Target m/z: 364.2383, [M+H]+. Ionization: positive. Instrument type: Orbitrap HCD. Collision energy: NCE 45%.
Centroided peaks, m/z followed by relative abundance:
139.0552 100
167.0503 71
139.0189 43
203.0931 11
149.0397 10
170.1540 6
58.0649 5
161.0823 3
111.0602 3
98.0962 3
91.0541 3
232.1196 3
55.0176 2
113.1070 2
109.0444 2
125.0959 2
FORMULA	C20H30FN3O2
SMILES	CCOc1c(F)cccc1C(=O)N1CCC(CN2CCN(C)CC2)CC1
